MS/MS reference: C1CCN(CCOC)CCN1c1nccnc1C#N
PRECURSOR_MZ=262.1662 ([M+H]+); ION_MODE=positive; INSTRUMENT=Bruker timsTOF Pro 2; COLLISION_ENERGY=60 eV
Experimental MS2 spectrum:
Peak m/z,relative abundance,assignment
77.0140,226,C4HN2+
79.0294,999,C4H3N2+
93.0331,59,
93.0452,346,
94.0405,148,C4H4N3+
104.0248,791,C5H2N3+
105.0450,80,C6H5N2+
106.0407,379,C5H4N3+
118.0409,82,C6H4N3+
120.0566,227,C6H6N3+
130.0409,106,C7H4N3+
131.0364,70,C6H3N4+
132.0567,120,C7H6N3+
133.0523,948,C6H5N4+
145.0516,138,C7H5N4+
147.0674,623,C7H7N4+
171.0670,106,C9H7N4+
172.0621,68,C8H6N5+
173.0828,102,C9H9N4+
Collision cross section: 155.4
